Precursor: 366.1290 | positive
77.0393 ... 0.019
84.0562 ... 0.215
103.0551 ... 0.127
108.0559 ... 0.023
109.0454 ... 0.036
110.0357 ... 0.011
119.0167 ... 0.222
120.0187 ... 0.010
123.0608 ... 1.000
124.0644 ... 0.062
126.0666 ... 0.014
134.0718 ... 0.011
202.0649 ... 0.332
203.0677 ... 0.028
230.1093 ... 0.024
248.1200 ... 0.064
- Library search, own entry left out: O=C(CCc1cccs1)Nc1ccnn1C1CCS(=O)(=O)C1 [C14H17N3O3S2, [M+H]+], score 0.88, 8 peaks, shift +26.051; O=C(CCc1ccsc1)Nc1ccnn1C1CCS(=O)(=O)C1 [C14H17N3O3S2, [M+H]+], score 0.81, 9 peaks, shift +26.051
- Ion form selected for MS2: [M+H]+
- Possible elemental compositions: C17H20FN3O3S (+2.1 ppm), C14H27ClF3NS2 (-2.3 ppm), C16H22ClF2NO4 (+3.2 ppm), C14H24FN3O3S2 (-7.1 ppm); 102 CHNOPSFCl formulas within 10 ppm
- Neutral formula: C17H20FN3O3S
- Parent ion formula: C17H21FN3O3S+
- Label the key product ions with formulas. 248.1200 C13H15FN3O+, 123.0608 C8H8F+, 119.0167 C4H7O2S+, 109.0454 C7H6F+, 84.0562 C3H6N3+
- Seeing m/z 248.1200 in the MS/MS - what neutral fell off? C4H6O2S
- Tentative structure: O=S1(=O)CCC(n2nccc2NC(=O)CC(C)c2ccc(F)cc2)C1
- MS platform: Bruker timsTOF Pro 2
- CE: 40 eV
- Collision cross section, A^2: 175.8
